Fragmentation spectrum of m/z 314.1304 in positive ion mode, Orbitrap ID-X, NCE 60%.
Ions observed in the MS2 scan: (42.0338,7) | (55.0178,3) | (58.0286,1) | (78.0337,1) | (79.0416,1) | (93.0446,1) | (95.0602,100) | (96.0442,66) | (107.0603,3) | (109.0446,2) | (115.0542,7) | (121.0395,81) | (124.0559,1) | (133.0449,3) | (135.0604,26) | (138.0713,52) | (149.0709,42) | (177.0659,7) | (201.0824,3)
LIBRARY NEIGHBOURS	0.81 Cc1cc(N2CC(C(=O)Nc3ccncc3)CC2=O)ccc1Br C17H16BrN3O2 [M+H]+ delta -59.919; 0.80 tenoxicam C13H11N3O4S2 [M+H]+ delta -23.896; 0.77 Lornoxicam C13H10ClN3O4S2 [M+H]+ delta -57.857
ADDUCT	[M+H]+
CANDIDATE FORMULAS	C17H16FN3O2 (+1.5 ppm), C9H17F6N3O2 (+2.0 ppm), C12H17ClFN7 (+4.2 ppm); 18 CHNOPSFCl formulas within 5 ppm
FORMULA	C17H16FN3O2
SMILES	CN1C(=O)CC(C(=O)Nc2ccncc2)C1c1ccc(F)cc1
